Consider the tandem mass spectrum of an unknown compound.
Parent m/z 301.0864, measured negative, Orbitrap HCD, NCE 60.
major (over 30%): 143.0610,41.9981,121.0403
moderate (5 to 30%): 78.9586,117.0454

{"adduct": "[M+Cl]-", "formula": "C15H14N4O", "smiles": "CC(NC(=O)c1cccnc1)c1nc2ccccc2[nH]1"}
